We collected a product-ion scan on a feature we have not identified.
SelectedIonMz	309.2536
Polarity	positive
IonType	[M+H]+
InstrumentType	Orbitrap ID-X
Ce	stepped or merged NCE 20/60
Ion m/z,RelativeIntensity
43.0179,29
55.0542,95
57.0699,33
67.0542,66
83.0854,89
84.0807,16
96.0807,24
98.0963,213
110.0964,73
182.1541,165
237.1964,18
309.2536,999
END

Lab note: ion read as [M+H]+, so M = 309.2536 - 1.0073 = 308.2463 Da.
5 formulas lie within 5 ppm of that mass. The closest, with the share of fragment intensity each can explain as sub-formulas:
C18H32N2O2 -0.2 ppm, 100%
C11H32N8S -2.4 ppm, 54%
C13H33ClN6 +2.6 ppm, 4%
C15H33FN2O3 -3.9 ppm, 4%
C11H29FN8O +4.8 ppm, 60%
With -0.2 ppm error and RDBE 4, C18H32N2O2 fits the fragments better than the alternatives.
Subformula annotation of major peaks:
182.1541 C11H20NO+, loss of C7H13NO
110.0964 C7H12N+, loss of C11H21NO2
98.0963 C6H12N+, loss of C12H21NO2
83.0854 C6H11+, loss of C12H22N2O2
67.0542 C5H7+, loss of C13H26N2O2
57.0699 C4H9+, loss of C14H24N2O2; butyl cation
55.0542 C4H7+, loss of C14H26N2O2
It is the C18H32N2O2 compound drawn as O=C(CC1CCCC1)NCC1CCN(C2CCOCC2)CC1.
